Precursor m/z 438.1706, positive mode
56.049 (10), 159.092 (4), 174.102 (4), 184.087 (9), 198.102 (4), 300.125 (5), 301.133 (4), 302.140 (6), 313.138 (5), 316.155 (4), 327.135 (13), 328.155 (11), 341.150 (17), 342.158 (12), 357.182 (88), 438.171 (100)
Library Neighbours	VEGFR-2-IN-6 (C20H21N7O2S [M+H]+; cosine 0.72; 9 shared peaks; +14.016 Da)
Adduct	[M+H]+
Formula	C21H23N7O2S
Precursor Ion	C21H24N7O2S+
Fragments	357.182 C21H21N6+; 342.158 C20H18N6+; 341.150 C20H17N6+; 198.102 C12H12N3+; 184.087 C11H10N3+; 174.102 C10H12N3+; 159.092 C10H11N2+
Smiles	Cc1ccc(Nc2nccc(N(C)c3ccc4c(C)n(C)nc4c3)n2)cc1S(N)(=O)=O
Name	Pazopanib
Instrument	Orbitrap ID-X
Collision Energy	stepped or merged NCE 20/45/60
